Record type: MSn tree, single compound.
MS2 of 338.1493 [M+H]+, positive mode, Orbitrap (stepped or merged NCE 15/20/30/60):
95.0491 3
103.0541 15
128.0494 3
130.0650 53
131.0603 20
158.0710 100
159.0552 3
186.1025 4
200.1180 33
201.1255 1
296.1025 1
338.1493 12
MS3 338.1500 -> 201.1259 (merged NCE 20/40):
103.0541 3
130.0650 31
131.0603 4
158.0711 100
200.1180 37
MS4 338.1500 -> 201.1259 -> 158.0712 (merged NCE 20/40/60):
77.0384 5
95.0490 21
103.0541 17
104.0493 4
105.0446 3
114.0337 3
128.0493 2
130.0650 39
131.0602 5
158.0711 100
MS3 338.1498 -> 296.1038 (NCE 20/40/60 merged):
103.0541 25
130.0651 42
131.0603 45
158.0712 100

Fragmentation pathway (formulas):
C19H20N3O3+ -(C7H5O3)-> C12H15N3+ -(C3H7)-> C9H8N3+
C19H20N3O3+ -(C3H6)-> C16H14N3O3+
Best-fit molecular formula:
C19H19N3O3
Which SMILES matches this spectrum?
CC(C)n1nccc1-c1ncccc1COc1cccc(O)c1C=O
Give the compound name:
Voxelotor
